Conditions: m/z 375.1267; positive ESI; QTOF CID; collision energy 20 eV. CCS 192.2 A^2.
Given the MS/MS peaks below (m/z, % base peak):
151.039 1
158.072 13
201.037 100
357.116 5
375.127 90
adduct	[M+H]+
formula	C18H16F2N4O3
fragments	357.116 C18H15F2N4O2+, 201.037 C9H7F2O3+, 158.072 C9H8N3+
groups	amide; methoxy; benzene ring
smiles	COc1cc(C(=O)NCc2nc(-c3ccccc3)n[nH]2)ccc1OC(F)F
